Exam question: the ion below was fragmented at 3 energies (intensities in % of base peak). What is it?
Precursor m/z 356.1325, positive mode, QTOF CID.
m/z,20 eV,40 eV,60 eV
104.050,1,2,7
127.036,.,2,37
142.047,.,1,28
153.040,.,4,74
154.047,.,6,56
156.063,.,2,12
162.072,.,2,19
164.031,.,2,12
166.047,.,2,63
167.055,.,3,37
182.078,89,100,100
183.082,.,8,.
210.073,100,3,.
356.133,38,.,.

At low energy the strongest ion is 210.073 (C11H10F2NO+), but at high energy 182.078 (C10H10F2N+) outgrows it.
Adduct: [M+H]+
Formula: C18H15F2N5O
Smiles: CC(C(=O)N1CCc2c(F)cc(F)cc21)n1nnc(-c2ccccc2)n1
